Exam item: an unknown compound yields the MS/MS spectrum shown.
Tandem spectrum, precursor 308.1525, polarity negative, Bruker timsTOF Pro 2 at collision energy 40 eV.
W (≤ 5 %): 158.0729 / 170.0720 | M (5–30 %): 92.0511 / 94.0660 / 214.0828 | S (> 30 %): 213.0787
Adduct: [M-H]-
Formula: C17H19N5O
Smiles: N#CC1(C(=O)NCCc2nc(-c3ccccc3)n[nH]2)CCCC1
